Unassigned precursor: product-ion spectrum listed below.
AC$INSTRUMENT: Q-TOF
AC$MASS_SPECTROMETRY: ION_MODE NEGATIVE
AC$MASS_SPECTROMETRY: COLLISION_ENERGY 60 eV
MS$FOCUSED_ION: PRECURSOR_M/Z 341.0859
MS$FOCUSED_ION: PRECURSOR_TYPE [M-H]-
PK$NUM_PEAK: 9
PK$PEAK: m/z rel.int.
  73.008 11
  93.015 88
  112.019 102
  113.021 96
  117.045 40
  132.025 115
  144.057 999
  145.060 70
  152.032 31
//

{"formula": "C17H12F2N4O2", "groups": "amide, benzene ring, aryl fluoride", "smiles": "O=C(CNC(=O)c1cc(F)cc(F)c1)Nc1ccc2nccnc2c1"}
